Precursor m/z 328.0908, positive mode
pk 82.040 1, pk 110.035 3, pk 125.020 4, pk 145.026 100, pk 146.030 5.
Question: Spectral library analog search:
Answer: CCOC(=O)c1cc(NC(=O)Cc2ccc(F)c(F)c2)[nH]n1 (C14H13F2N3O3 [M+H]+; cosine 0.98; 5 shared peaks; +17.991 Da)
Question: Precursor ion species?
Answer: [M+H]+
Question: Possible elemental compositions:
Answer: C16H16ClF2NO2 (-0.7 ppm), C14H12F3N3O3 (+1.4 ppm), C9H15F6N3OS (-1.5 ppm), C12H17N5O2S2 (+3.5 ppm), C13H17ClF3NO3 (-4.2 ppm); 70 CHNOPSFCl formulas within 10 ppm
Question: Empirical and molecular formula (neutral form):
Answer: C14H12F3N3O3
Question: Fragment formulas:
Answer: 145.026 C7H4F3+; 125.020 C7H3F2+; 110.035 C4H4N3O+
Question: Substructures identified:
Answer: ester, amide, benzene ring, pyrazole, aryl fluoride
Question: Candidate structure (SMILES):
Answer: CCOC(=O)c1cc(NC(=O)Cc2cc(F)c(F)cc2F)[nH]n1
Question: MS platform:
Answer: Bruker timsTOF Pro 2
Question: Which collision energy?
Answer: 60 eV
Question: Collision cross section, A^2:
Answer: 175.2
